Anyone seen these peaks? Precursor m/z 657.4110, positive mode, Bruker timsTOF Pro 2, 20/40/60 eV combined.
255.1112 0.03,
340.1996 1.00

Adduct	[2M+Na]+
Formula	C18H27N3O2
Precursor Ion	C36H54N6NaO4+
Fragments	340.1996 C18H27N3NaO2+; 255.1112 C13H16N2NaO2+
Smiles	Cc1ccc(NC(=O)NC2CCCC2)cc1C(=O)N(C)C(C)C
